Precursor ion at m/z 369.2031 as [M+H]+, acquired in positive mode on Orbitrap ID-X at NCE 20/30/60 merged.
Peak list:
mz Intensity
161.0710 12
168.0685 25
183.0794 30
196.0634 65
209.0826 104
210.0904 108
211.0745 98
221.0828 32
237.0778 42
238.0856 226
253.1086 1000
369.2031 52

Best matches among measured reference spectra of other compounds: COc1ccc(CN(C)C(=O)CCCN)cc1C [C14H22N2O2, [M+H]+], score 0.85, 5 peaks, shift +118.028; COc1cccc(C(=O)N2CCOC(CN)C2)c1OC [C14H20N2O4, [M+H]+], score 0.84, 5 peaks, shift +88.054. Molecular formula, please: C19H24N6O2. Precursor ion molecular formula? C19H25N6O2+. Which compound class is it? Organoheterocyclic compounds > Pyrrolotriazines > Pyrrolo2,1-f1,2,4triazines. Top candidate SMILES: COc1cccc(Nc2ncnn3ccc(CN4CCC(N)C(O)C4)c23)c1.
